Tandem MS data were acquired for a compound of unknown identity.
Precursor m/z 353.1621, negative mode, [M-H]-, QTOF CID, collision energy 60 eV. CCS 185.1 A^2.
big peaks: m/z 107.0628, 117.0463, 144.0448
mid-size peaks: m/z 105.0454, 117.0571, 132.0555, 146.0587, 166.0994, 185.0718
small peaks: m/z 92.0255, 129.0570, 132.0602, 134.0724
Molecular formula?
C19H22N4O3
Deduced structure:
COC1CC(c2ncc[nH]2)N(C(=O)CN2C(=O)CCc3ccccc32)C1
